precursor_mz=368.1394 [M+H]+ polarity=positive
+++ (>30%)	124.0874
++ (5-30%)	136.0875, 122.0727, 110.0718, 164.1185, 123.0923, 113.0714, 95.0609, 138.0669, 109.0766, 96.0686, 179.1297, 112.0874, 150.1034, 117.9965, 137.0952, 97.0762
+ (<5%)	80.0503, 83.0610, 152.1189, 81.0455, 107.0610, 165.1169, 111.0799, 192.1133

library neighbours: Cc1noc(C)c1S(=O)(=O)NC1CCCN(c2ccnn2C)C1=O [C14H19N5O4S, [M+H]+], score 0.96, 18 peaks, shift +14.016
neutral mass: 367.1314
candidate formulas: C15H27ClNO5P (+1.6 ppm), C15H21N5O4S (+1.9 ppm), C15H21F4N3OS (-5.5 ppm); 88 CHNOPSFCl formulas within 10 ppm
formula: C15H21N5O4S
fragments: 164.1185 C9H14N3+; 136.0875 C7H10N3+; 124.0874 C6H10N3+; 122.0727 C6H8N3+; 110.0718 C5H8N3+
rdbe: 8
smiles: c1c(C)nn(C)c1N1CCCC(NS(=O)(=O)c2c(C)noc2C)C1=O
instrument: Bruker timsTOF Pro 2
collision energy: 60 eV
ccs: 184.0
